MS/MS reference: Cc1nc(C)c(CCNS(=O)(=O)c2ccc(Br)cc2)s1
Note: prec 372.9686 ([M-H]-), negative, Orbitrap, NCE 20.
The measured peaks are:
mz,intensity,formula
218.913,3,C6H4BrO2S-
233.923,18,C6H5BrNO2S-
372.969,100,C13H14BrN2O2S2-
